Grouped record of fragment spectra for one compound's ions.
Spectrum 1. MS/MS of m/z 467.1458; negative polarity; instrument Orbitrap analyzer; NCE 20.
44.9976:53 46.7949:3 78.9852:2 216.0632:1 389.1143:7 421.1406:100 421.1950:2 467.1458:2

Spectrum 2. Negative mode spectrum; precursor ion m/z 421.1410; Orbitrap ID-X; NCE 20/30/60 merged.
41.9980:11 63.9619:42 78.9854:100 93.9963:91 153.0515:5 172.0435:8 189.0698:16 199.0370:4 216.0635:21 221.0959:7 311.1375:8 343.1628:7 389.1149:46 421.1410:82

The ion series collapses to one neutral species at 422.1476 from 467.1458 as [M+HCOO]-, 422.1483 from 421.1410 as [M-H]-.
{"formula": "C18H25F3N2O4S", "fragments": "from the [M+HCOO]- precursor, 421.1406 C18H24F3N2O4S-; 389.1143 C17H20F3N2O3S-", "smiles": "COC1(CNC(=O)CCc2ccc(C(F)(F)F)cc2)CCN(S(C)(=O)=O)CC1"}
